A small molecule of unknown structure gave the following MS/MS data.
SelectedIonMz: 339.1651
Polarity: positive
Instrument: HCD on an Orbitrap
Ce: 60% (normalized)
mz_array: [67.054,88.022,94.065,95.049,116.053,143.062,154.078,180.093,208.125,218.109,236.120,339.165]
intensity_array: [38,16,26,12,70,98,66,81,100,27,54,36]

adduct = [M+H]+
formula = C16H23FN4OS
smiles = CCc1ncnc(N2CCCC(C(=O)N3CCSCC3)C2)c1F
